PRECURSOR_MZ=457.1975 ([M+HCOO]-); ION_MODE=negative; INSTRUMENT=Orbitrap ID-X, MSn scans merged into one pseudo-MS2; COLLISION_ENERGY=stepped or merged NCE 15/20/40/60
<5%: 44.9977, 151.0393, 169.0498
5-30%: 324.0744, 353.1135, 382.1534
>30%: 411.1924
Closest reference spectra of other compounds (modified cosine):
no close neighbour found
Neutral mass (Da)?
412.1998
Candidate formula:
C23H28N2O5
MS2 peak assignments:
411.1924 C23H27N2O5-; 382.1534 C21H22N2O5-; 353.1135 C19H17N2O5-
Predicted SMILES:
CCOc1cc(C(=O)Nc2cccc(N3CCCC3=O)c2)cc(OCC)c1OCC
